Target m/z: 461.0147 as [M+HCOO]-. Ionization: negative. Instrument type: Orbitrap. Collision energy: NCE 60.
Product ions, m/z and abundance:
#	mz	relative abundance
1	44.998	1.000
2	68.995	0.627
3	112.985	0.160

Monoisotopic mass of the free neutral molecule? 416.0164. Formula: C17H15Cl2FN2O3S. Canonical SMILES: O=C(c1cccc(F)c1)N1CCN(S(=O)(=O)c2ccc(Cl)c(Cl)c2)CC1.
